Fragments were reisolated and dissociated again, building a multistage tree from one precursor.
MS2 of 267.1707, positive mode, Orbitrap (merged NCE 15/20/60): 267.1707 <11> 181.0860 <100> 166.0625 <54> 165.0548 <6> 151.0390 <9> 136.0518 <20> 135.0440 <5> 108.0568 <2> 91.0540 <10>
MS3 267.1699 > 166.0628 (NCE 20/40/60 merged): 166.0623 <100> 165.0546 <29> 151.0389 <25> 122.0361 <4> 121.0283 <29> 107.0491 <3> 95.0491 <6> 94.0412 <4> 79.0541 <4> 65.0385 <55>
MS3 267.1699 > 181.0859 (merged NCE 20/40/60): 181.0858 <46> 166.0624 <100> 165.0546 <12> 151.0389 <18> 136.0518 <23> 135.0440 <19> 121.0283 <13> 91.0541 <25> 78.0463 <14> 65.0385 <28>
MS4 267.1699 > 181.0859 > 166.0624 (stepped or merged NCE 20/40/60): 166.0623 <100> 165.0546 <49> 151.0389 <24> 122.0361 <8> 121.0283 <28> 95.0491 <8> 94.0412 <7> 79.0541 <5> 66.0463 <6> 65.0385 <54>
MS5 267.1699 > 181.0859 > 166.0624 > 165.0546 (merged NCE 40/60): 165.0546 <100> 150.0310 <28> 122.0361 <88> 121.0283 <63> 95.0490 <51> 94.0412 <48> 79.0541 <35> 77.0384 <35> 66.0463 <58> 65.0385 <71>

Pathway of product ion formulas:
C14H23N2O3+ -(C5H13N2)-> C9H10O3+
C14H23N2O3+ -(C4H10N2)-> C10H13O3+ -(CH3)-> C9H10O3+ -(H)-> C9H9O3+
ADDUCT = [M+H]+
FORMULA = C14H22N2O3
SMILES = COc1ccc(CN2CCNCC2)c(OC)c1OC
NAME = Trimetazidine
